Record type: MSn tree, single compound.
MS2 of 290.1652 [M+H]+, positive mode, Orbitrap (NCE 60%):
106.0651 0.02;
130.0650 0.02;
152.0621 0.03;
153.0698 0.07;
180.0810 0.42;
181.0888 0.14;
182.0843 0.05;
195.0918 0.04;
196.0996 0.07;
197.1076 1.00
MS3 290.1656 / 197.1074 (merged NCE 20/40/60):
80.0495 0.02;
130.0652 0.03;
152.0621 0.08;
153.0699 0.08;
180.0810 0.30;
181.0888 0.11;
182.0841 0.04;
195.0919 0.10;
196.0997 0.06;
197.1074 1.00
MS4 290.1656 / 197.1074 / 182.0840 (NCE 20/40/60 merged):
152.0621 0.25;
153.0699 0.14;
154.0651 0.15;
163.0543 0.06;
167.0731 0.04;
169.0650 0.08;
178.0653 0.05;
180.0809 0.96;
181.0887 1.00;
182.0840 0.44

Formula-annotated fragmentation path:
C19H20N3+, minus C6H7N gives C13H13N2+, minus CH3 gives C12H10N2+
1. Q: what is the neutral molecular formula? C19H19N3
2. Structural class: Benzenoids / Triphenyl compounds
3. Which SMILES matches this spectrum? Nc1ccc(C(c2ccc(N)cc2)c2ccc(N)cc2)cc1
